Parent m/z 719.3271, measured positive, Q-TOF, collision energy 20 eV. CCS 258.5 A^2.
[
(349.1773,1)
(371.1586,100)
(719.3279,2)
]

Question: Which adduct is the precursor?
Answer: [2M+Na]+
Question: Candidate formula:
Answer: C18H24N2O5
Question: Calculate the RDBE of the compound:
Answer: 8
